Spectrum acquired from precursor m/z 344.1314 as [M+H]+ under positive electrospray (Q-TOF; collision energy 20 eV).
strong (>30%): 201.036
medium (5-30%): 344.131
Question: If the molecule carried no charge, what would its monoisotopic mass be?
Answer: 343.1231
Question: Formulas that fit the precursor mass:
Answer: C10H23FN5O3PS (-0.6 ppm), C16H19F2NO5 (+2.9 ppm), C13H24Cl2FN3O2 (+3.4 ppm), C11H26ClN5OS2 (-7.6 ppm), C22H17NO3 (+9.6 ppm); 61 CHNOPSFCl formulas within 10 ppm
Question: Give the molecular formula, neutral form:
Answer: C16H19F2NO5
Question: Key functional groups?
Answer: carboxylic acid; tertiary amine; benzene ring; piperidine
Question: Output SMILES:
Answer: CC1CC(C(=O)O)CN(Cc2cc3c(cc2OC(F)F)OCO3)C1
Question: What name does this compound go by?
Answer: 1-{[6-(difluoromethoxy)-1,3-dioxaindan-5-yl]methyl}-5-methylpiperidine-3-carboxylic acid
